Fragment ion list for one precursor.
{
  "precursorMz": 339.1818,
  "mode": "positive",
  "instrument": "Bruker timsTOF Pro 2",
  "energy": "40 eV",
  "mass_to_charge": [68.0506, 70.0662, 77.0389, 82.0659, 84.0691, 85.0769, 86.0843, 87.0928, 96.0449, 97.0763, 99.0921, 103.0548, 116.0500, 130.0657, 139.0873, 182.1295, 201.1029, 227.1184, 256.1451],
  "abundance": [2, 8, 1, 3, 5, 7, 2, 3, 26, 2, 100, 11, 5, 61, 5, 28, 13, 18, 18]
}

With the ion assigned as [M+H]+, the free molecule has mass 339.1818 - 1.0073 = 338.1745.
With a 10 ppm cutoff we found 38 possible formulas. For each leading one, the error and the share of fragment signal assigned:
C19H22N4O2 +0.7 ppm, 91%
C16H23FN4O3 -2.6 ppm, 80%
C12H19FN10O +5.3 ppm, 91%
C16H26N4O2S -9.2 ppm, 80%
Parsimony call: C19H22N4O2 (+0.7 ppm, RDBE 11) beats C12H19FN10O, which covers the fragments equally but needs more heteroatom kinds.
Identify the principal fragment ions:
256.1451 C15H18N3O+, loss of C4H5NO
182.1295 C9H16N3O+, loss of C10H7NO
130.0657 C9H8N+, loss of C10H15N3O2
99.0921 C5H11N2+, loss of C14H12N2O2
96.0449 C5H6NO+, loss of C14H17N3O
Fragment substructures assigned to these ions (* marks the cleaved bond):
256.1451 *CN1CCN(C(=O)CCc2ccc(C#N)cc2)CC1
182.1295 *N1CCN(Cc2cc(C)no2)CC1
130.0657 *CCc1ccc(C#N)cc1
99.0921 *CN1CCN(*)CC1
The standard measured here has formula C19H22N4O2 and structure Cc1cc(CN2CCN(C(=O)CCc3ccc(C#N)cc3)CC2)on1.
